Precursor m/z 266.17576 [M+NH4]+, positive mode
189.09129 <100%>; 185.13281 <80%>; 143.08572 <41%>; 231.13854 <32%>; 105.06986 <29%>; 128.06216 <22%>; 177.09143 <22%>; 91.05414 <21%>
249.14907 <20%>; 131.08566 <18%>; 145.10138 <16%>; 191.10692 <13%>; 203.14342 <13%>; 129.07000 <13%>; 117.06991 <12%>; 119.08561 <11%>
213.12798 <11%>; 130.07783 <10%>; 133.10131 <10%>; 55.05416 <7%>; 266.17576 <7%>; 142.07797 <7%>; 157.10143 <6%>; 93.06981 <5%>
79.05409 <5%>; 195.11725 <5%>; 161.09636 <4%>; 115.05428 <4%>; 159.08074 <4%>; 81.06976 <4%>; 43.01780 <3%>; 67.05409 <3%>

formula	C15H20O3
smiles	C=C1C(=O)OC23C1CCC(C)C2CCC1(C)OC13
name	Arteannuin B
main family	Asteraceae
instrument	Orbitrap ID-X
collision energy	stepped or merged NCE 15/20/60
